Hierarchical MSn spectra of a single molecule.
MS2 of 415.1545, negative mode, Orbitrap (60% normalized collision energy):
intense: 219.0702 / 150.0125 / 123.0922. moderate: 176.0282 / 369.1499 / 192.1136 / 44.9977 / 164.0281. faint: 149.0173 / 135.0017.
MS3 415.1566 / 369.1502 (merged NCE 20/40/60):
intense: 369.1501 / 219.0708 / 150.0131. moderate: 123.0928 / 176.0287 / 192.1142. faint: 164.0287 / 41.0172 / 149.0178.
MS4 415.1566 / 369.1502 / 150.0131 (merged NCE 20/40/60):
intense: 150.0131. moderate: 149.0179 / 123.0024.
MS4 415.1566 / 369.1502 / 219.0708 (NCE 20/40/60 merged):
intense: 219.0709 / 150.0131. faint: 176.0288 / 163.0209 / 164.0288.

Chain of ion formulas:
C19H23N6O3S-, minus CH2O2 gives C18H21N6OS-, minus C12H17N3O gives C6H4N3S-
C19H23N6O3S-, minus CH2O2 gives C18H21N6OS-, minus C8H10N2O gives C10H11N4S-
What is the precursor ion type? [M+HCOO]-
Formula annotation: C18H22N6OS
Structural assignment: CC(C)(C)c1[nH]ncc1C(=O)N1CCN(c2ncnc3sccc23)CC1
